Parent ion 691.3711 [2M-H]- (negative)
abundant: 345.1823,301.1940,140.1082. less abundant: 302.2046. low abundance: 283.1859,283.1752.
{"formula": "C19H26N2O4", "fragments": "345.1823 C19H25N2O4-; 301.1940 C18H25N2O2-; 140.1082 C8H14NO-", "smiles": "C1(=O)CCCCCCN1CC(=O)NC(C(=O)O)c1ccc(C)c(C)c1", "instrument": "Bruker timsTOF Pro 2", "collision_energy": "stepped 20/40/60 eV", "ccs": "259.9"}
